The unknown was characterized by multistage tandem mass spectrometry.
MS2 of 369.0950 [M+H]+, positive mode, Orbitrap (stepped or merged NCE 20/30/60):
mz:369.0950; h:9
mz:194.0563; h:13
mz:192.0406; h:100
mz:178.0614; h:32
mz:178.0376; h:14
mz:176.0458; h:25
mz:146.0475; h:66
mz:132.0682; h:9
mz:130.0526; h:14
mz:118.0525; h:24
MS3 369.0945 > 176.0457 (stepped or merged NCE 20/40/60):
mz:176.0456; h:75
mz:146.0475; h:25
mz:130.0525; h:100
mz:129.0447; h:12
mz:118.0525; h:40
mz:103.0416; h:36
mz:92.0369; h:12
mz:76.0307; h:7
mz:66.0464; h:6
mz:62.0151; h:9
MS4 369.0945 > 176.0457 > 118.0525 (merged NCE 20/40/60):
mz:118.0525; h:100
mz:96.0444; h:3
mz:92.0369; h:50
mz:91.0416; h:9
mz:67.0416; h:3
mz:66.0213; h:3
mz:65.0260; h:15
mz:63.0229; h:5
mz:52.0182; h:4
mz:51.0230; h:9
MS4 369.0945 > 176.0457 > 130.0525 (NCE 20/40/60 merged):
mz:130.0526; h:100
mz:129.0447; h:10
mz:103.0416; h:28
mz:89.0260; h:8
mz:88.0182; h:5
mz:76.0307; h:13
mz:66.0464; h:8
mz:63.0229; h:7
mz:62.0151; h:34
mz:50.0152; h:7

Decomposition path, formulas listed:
C16H13N6O5+ -(C8H7N3O3)-> C8H6N3O2+ -(CNO2)-> C7H6N2+
C16H13N6O5+ -(C8H7N3O3)-> C8H6N3O2+ -(NO2)-> C8H6N2+
Q: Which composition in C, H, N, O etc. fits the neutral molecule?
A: C16H12N6O5
Q: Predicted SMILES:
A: O=[N+]([O-])c1ccc2nc(COCc3nc4ccc([N+](=O)[O-])cc4[nH]3)[nH]c2c1
